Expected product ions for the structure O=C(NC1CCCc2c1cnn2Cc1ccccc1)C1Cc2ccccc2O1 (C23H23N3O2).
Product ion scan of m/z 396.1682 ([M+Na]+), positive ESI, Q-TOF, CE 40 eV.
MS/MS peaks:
- 91.056,19
- 186.054,4
- 187.052,6
- 211.124,100
